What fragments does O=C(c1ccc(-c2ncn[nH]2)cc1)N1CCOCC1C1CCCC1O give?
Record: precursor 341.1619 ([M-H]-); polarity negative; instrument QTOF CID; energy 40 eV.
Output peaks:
109.066 48 C7H9O-
143.049 156
144.057 603 C8H6N3-
157.065 100
172.052 167 C9H6N3O-
188.047 126
199.062 45 C10H7N4O-
213.078 307 C11H9N4O-
225.079 206 C12H9N4O-
229.073 173 C11H9N4O2-
231.089 460 C11H11N4O2-
341.163 999 C18H21N4O3-
